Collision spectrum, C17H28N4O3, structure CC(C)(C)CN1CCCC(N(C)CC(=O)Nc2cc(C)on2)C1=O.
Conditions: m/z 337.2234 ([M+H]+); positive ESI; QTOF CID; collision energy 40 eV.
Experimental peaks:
moderate: m/z 84.081	96.081	98.097	113.107	124.076	181.170	222.125
major: m/z 138.128	140.144	183.186	211.181
